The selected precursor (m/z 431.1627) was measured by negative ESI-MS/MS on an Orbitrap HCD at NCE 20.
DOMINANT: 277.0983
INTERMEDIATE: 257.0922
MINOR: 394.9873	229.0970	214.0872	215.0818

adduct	[M+HCOO]-
neutral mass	386.1642
formula	C21H23FN2O4
precursor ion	C22H24FN2O6-
fragments	277.0983 C17H13N2O2-, 257.0922 C14H13N2O3-
smiles	C(=O)(NC(C)C(=O)CF)C(Cc1ccccc1)NC(=O)OCc1ccccc1
